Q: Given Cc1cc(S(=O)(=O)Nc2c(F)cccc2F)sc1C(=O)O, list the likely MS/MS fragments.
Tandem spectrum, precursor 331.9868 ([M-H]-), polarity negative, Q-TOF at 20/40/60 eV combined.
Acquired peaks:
m/z = 80.980 87.011 88.019 127.023 128.031 151.997 159.965 204.029 224.035 267.991 287.997 331.987
RelativeIntensity = 0.09 0.03 0.03 0.03 0.55 0.09 0.04 1.00 0.08 0.06 0.98 0.57
Collision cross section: 163.9
